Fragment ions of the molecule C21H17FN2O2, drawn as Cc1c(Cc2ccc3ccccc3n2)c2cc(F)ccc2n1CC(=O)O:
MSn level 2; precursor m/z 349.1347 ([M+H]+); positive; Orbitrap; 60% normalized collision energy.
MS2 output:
m/z	RelativeIntensity	Ion
115.0541	0.10
130.0650	0.02	C9H8N+
142.0651	0.14	C10H8N+
143.0729	0.07	C10H9N+
148.0556	0.25	C9H7FN+
150.0712	0.04	C9H9FN+
156.0806	0.06	C11H10N+
160.0756	0.15	C10H10NO+
161.0634	0.04	C10H8FN+
162.0712	1.00	C10H9FN+
170.0270	0.08
178.0663	0.39	C10H9FNO+
206.0612	0.08	C11H9FNO2+
220.0768	0.02	C12H11FNO2+
